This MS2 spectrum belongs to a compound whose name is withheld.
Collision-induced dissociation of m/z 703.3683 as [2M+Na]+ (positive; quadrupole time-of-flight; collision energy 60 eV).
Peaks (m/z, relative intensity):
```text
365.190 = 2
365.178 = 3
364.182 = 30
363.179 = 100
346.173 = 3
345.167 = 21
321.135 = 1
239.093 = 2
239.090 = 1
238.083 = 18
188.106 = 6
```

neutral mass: 340.1899
precursor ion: C38H48N8NaO4+
fragments: 363.179 C19H24N4NaO2+; 188.106 C12H14NO+
formula: C19H24N4O2
rdbe: 10
groups: amide, lactam, benzene ring, pyrazole
smiles: CC(C)n1cc(NC(=O)C(c2ccccc2)N2CCCCC2=O)cn1
